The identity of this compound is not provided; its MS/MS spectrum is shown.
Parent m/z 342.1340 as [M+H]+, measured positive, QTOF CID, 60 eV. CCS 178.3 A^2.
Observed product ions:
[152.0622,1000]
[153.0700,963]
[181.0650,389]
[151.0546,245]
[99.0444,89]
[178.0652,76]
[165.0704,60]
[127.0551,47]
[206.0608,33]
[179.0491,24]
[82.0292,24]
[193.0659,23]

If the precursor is [M+H]+, then M = 342.1340 - 1.0073 = 341.1267 Da.
Taking C19H19NO5 from the 61 candidates at 10 ppm (+1.2 ppm error, RDBE 11).
Sub-formulas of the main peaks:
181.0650 C13H9O+, loss of C6H11NO4
178.0652 C13H8N+, loss of C6H12O5
165.0704 C13H9+, loss of C6H11NO5
153.0700 C12H9+, loss of C7H11NO5
152.0622 C12H8+, loss of C7H12NO5
151.0546 C12H7+, loss of C7H13NO5
99.0444 C5H7O2+, loss of C14H13NO3
Here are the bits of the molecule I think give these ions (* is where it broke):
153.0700 *c1ccccc1-c1ccccc1*
152.0622 *c1ccccc1-c1ccccc1*
151.0546 *c1ccccc1-c1ccccc1*
99.0444 *CC1COCCO1
With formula C19H19NO5, the structure that explains the spectrum is O=C(O)c1ccccc1-c1ccccc1C(=O)NCC1COCCO1.
